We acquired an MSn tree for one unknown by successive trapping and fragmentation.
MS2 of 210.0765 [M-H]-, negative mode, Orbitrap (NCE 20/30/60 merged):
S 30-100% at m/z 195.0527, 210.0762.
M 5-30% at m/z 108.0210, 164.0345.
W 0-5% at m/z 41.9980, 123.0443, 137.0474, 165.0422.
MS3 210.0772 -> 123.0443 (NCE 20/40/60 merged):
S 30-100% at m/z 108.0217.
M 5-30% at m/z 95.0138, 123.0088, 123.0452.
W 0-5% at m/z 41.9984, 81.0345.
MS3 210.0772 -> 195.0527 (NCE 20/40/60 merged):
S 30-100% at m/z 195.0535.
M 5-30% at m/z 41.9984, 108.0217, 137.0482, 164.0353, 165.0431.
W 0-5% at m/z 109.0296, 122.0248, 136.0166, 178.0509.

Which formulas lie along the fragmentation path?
C10H12NO4- -(C3H5NO2)-> C7H7O2-
C10H12NO4- -(CH3)-> C9H9NO4-
Which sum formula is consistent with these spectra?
C10H13NO4
Identify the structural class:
Benzenoids / Phenols
Inferred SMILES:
COc1cc(C(=O)NCCO)ccc1O
What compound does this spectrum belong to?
Bryonamide B
